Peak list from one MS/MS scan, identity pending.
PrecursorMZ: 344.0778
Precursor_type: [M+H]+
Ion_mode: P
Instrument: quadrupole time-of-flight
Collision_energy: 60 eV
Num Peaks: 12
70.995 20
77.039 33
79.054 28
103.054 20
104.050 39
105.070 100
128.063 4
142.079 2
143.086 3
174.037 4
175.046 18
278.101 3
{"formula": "C18H17NO2S2", "smiles": "Cc1cccc(CS(=O)(=O)Cc2csc(-c3ccccc3)n2)c1"}
